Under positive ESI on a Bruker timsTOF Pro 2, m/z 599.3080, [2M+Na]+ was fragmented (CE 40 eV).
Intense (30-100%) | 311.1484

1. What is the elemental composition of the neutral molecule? C15H20N4O2
2. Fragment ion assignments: 311.1484 C15H20N4NaO2+
